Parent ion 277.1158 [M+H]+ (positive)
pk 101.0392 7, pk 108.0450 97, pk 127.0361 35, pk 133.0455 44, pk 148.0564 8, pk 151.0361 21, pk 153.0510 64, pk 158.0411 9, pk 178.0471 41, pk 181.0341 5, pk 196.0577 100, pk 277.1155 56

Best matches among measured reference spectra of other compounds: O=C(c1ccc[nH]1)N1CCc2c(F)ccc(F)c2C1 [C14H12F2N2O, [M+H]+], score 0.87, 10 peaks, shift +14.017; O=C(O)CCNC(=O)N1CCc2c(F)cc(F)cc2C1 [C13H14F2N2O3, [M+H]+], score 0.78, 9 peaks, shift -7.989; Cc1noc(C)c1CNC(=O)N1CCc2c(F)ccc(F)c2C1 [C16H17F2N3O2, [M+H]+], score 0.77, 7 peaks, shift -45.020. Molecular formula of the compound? C15H14F2N2O. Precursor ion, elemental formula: C15H15F2N2O+. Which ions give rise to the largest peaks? 196.0577 C10H8F2NO+; 181.0341 C9H5F2NO+; 178.0471 C10H6F2N+; 153.0510 C9H7F2+; 151.0361 C9H5F2+; 127.0361 C7H5F2+; 108.0450 C6H6NO+. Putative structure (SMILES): Cc1[nH]ccc1C(=O)N1CCc2c(F)ccc(F)c2C1. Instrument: Bruker timsTOF Pro 2. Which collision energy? 20/40/60 eV combined. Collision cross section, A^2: 159.9.
